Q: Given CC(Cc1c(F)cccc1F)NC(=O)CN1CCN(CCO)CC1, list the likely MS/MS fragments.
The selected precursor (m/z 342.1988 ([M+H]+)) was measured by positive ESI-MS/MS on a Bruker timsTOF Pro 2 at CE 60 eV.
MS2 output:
tall: 70.065 [C4H8N+], 98.084 [C5H10N2+], 100.076 [C5H10NO+]. medium: 82.066 [C5H8N+], 83.060 [C4H7N2+], 97.076 [C5H9N2+], 112.100 [C6H12N2+], 127.036 [C7H5F2+], 128.095 [C6H12N2O+], 143.118 [C7H15N2O+]. short: 72.081 [C4H10N+], 86.060 [C4H8NO+].
CCS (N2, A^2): 175.0
